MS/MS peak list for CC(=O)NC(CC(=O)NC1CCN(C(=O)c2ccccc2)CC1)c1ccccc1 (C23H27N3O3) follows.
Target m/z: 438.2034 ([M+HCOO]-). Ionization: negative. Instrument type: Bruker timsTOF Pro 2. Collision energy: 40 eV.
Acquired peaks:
m/z	rel_int	Ion
245.1297	100	C14H17N2O2-
120.0455	57	C7H6NO-
333.1602	54	C21H21N2O2-
112.0769	22	C6H10NO-
350.1861	17	C21H24N3O2-
392.1963	17	C23H26N3O3-
200.1082	3	C13H14NO-
173.0722	3	C10H9N2O-
243.1146	3	C14H15N2O2-
186.0931	3	C12H12NO-
146.0621	2	C9H8NO-
CCS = 211.7
